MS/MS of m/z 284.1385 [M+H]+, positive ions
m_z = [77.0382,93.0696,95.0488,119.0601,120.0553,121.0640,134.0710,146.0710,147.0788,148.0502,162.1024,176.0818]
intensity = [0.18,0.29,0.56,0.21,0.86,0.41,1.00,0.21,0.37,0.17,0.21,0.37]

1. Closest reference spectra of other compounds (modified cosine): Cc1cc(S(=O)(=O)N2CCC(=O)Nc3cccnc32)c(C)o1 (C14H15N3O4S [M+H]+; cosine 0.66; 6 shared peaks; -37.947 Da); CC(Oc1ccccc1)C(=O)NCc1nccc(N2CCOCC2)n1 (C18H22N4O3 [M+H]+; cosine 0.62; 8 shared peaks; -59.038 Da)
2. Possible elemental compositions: C13H21ClF3N (-0.8 ppm), C16H17N3O2 (-3.0 ppm), C8H19ClFN7O (-4.0 ppm); 10 CHNOPSFCl formulas within 5 ppm
3. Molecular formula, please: C16H17N3O2
4. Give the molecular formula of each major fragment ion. 176.0818 C9H10N3O+; 134.0710 C7H8N3+; 121.0640 C8H9O+; 120.0553 C6H6N3+; 95.0488 C6H7O+
5. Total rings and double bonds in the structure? 10
6. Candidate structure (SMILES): CC(Oc1ccccc1)C(=O)Nc1nccnc1C1CC1
7. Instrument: Orbitrap ID-X
8. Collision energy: NCE 60
